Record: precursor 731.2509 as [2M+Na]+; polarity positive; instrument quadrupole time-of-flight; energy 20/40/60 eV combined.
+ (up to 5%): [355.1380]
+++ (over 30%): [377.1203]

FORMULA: C16H17F3N4O2
